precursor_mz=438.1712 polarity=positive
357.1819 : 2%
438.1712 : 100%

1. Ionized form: [M+H]+
2. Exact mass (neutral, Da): 437.1634
3. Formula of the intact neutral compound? C21H23N7O2S
4. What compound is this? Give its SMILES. Cc1ccc(Nc2nccc(N(C)c3ccc4c(C)n(C)nc4c3)n2)cc1S(N)(=O)=O
5. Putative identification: Pazopanib
6. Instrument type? Orbitrap ID-X
7. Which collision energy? NCE 20
